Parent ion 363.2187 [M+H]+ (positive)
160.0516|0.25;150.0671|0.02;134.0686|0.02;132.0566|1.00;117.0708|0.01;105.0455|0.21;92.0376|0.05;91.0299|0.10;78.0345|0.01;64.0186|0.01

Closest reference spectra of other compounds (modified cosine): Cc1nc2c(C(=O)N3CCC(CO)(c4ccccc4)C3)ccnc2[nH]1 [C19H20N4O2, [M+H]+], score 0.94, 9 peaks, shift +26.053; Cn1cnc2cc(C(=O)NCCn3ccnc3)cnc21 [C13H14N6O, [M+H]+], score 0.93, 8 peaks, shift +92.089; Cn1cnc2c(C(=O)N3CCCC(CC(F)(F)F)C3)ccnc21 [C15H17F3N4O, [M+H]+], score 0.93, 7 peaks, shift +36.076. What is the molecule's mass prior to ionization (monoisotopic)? 362.2107. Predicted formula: C22H26N4O. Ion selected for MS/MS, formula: C22H27N4O+. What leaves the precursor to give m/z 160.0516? C14H21N. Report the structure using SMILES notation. Cc1nc2c(C(=O)N3CCC(Cc4ccc(C(C)C)cc4)C3)ccnc2[nH]1. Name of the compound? 1-{2-methyl-3H-imidazo[4,5-b]pyridine-7-carbonyl}-3-{[4-(propan-2-yl)phenyl]methyl}pyrrolidine. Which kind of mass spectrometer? Bruker timsTOF Pro 2. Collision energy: 60 eV. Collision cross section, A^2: 192.2.
